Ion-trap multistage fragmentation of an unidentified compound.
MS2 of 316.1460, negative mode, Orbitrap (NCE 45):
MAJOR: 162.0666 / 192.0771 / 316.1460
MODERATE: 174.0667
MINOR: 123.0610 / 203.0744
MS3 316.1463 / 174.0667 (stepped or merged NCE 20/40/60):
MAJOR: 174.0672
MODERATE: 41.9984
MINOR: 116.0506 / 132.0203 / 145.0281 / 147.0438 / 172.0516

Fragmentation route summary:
C17H19FN3O2-, minus C8H11FO gives C9H8N3O-
What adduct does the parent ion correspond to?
[M-H]-
What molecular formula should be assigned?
C17H20FN3O2
Inferred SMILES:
Cc1cc(C(=O)Nc2cc(C3CCOCC3)[nH]n2)cc(C)c1F
